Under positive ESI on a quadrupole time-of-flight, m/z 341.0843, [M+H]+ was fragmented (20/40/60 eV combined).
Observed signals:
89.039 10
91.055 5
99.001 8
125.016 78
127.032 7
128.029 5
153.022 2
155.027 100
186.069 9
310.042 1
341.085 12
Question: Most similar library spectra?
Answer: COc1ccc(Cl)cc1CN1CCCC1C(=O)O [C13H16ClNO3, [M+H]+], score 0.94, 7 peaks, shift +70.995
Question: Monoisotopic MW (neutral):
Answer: 340.0761
Question: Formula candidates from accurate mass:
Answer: C13H15F3O7 (+0.1 ppm), C10H20Cl2F2N2O4 (+0.6 ppm), C14H17ClN4O2S (+2.8 ppm), C20H12N4S (-3.7 ppm), C11H20F4O3S2 (-5.8 ppm); 106 CHNOPSFCl formulas within 10 ppm
Question: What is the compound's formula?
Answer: C14H17ClN4O2S
Question: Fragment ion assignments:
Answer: 186.069 C9H13ClNO+; 127.032 C7H8Cl+; 125.016 C7H6Cl+; 99.001 C3H3N2S+; 89.039 C7H5+
Question: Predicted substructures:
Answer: amide, methoxy, thioether, benzene ring, aryl chloride
Question: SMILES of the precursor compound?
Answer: COc1ccc(Cl)cc1CN(C)C(=O)CSc1nc(C)n[nH]1
